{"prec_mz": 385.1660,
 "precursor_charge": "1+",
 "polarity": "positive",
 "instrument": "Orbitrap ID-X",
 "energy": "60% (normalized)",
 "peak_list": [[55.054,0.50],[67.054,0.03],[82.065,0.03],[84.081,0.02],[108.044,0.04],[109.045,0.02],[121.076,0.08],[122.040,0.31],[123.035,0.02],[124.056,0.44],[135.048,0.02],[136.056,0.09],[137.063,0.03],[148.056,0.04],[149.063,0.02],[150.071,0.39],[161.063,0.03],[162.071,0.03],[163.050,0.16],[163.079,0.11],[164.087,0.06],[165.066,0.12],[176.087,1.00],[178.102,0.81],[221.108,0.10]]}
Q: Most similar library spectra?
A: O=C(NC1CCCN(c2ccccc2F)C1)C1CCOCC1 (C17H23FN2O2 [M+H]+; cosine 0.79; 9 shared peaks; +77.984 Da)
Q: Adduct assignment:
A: [M+H]+
Q: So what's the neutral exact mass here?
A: 384.1598
Q: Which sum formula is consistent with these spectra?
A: C20H21FN4O3
Q: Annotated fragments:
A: 178.102 C11H13FN+; 176.087 C11H11FN+; 150.071 C9H9FN+; 124.056 C7H7FN+; 55.054 C4H7+
Q: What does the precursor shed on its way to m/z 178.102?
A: C9H9N3O3
Q: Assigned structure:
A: Cn1c(=O)oc2cc(NC(=O)NCC3CCN(c4ccc(F)cc4)C3)ccc21
